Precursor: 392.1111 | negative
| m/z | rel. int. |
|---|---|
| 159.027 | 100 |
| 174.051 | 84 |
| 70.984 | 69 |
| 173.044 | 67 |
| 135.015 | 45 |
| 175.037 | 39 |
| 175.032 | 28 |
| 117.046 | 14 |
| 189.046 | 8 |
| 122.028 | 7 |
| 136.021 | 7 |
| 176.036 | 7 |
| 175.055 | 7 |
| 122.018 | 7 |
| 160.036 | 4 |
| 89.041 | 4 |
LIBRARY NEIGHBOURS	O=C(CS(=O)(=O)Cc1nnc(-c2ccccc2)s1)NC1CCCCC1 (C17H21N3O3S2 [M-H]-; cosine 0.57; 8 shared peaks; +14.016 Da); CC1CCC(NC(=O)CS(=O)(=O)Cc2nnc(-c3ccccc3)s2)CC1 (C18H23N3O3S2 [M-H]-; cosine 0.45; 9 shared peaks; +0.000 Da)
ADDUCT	[M-H]-
NEUTRAL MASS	393.1181
FORMULA	C18H23N3O3S2
FRAGMENTS	175.032 C9H7N2S-; 122.028 C3H8NO2S-
SMILES	CC(C(=O)NC1CCCCC1)S(=O)(=O)Cc1nnc(-c2ccccc2)s1
INSTRUMENT	Bruker timsTOF Pro 2
COLLISION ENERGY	60 eV
CCS	194.0
